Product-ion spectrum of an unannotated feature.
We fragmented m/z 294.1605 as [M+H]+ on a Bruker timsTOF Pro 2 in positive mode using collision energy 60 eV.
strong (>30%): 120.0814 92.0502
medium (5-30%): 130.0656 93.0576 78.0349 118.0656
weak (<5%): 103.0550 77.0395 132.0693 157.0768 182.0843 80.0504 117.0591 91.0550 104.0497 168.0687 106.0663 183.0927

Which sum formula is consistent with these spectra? C18H19N3O. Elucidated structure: Cc1[nH]c2ccccc2c1NC(=O)CCCc1ccccn1. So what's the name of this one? N-(2-methyl-1H-indol-3-yl)-4-(pyridin-2-yl)butanamide.
